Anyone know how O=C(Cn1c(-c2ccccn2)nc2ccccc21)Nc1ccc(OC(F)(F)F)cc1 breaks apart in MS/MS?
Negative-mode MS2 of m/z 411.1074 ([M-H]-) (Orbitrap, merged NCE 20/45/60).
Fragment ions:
194.0715	100	C12H8N3-
411.1077	83	C21H14F3N4O2-
208.0872	81	C13H10N3-
206.0715	16	C13H8N3-
84.9901	15	CF3O-
234.0667	10	C14H8N3O-
176.0323	9	C7H5F3NO-
142.0405	4	C8H4N3-
102.0343	3	C7H4N-
